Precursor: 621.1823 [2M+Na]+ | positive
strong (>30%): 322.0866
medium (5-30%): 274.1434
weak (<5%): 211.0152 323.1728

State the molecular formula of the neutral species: C14H15F2NO4
Determine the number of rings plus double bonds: 7
Groups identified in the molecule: carboxylic acid, amide, benzene ring, aryl fluoride
Any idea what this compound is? 1-[2-(2,4-difluorophenoxy)acetamido]cyclopentane-1-carboxylic acid
Write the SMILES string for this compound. Fc1cc(F)ccc1OCC(=O)NC1(C(=O)O)CCCC1
Instrument: Bruker timsTOF Pro 2
Energy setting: 20 eV
Collision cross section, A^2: 240.1
